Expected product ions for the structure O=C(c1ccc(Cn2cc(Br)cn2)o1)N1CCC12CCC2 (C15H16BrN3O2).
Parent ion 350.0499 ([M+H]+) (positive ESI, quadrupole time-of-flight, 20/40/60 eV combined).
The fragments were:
tall [above 30% of base peak]: 107.050; 204.103
medium [5-30%]: 81.034; 108.046; 119.050; 136.040; 175.076; 176.108
